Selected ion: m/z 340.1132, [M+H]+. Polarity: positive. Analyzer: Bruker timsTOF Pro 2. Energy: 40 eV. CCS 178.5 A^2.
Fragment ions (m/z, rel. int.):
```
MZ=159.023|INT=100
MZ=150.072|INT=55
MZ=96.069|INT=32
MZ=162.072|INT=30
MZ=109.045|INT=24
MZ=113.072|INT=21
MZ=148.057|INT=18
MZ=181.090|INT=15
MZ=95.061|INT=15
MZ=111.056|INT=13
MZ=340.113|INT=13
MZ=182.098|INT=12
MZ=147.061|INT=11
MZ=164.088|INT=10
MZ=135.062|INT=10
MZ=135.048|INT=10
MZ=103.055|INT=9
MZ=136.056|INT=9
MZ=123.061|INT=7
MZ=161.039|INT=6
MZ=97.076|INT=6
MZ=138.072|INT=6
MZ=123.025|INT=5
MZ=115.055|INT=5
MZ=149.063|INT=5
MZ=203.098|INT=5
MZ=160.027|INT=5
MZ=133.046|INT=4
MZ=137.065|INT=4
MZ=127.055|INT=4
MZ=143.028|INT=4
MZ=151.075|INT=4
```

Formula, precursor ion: C15H19FN3O3S+
Which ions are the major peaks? 162.072 C10H9FN+; 150.072 C9H9FN+; 148.057 C9H7FN+; 109.045 C7H6F+; 96.069 C5H8N2+
Identify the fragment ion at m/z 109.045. C7H6F+
Which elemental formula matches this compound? C15H18FN3O3S
What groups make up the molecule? sulfonamide; benzene ring; morpholine; pyrazole; aryl fluoride
Structural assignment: Cc1c(S(=O)(=O)N2CCOC(c3ccc(F)cc3)C2)cnn1C
